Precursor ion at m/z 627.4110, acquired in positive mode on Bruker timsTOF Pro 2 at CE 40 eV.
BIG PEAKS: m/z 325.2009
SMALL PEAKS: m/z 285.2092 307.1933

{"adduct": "[2M+Na]+", "formula": "C17H26N4O", "precursor_ion": "C34H52N8NaO2+", "fragments": "325.2009 C17H26N4NaO+", "smiles": "Cc1cccn2c(CNC3(CCO)CCN(C)CC3)cnc12"}
